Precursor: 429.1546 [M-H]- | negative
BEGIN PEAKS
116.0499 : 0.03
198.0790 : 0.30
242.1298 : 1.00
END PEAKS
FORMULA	C22H21F3N4O2
RDBE	13
GROUPS	lactam, urea, benzene ring, piperidine, trifluoromethyl
SMILES	Cc1cccc(C2=NC3(CCN(C(=O)Nc4ccccc4C(F)(F)F)CC3)NC2=O)c1
INSTRUMENT	Orbitrap ID-X
COLLISION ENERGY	stepped or merged NCE 20/30/60
